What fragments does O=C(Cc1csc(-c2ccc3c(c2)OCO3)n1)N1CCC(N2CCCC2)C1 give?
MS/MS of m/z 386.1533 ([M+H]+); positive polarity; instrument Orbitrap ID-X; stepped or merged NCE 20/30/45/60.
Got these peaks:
abundant [over 30%]: 386.1534,246.0220,218.0271,141.1385
less abundant [5 to 30%]: 148.0393,113.1072,70.9950,70.0651
low abundance [up to 5%]: 188.0164,124.1120,98.9899,96.0807,84.0808,72.0807,44.9795
